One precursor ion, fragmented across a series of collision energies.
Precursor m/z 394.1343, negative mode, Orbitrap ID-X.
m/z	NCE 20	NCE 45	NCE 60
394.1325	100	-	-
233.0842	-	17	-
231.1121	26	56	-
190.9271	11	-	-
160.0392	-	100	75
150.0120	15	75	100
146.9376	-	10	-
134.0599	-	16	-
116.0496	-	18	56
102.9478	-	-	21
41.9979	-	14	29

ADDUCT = [M-H]-
FRAGMENTS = 41.9979 CNO-
FORMULA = C20H21N5O2S
SMILES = O=C(CNC(=O)c1ccccc1)NC1CCN(c2nc3cccnc3s2)CC1
